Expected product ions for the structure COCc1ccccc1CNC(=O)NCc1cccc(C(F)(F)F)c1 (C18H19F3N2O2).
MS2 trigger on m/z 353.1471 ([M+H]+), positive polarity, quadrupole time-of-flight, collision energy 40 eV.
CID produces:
tall at m/z 120.081 [C8H10N+].
medium at m/z 91.054 [C7H7+] / 93.070 [C7H9+] / 105.070 [C8H9+] / 146.061 / 159.043 [C8H6F3+].
short at m/z 77.039 [C6H5+] / 118.065 [C8H8N+].
Ion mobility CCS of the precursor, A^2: 176.3
